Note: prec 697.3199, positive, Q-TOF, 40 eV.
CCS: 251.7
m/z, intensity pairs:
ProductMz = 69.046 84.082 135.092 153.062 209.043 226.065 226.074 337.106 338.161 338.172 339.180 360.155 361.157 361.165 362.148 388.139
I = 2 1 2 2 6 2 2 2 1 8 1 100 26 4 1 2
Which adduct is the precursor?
[2M+Na]+
Deduce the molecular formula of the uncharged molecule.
C17H19N7O
Parent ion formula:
C34H38N14NaO2+
Does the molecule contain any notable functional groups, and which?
urea, pyridine, pyrazole
Output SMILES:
Cn1ncc2c1CCCC2NC(=O)Nc1ccc(-n2cccn2)nc1
Structure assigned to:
3-(1-methyl-4,5,6,7-tetrahydro-1H-indazol-4-yl)-1-[6-(1H-pyrazol-1-yl)pyridin-3-yl]urea
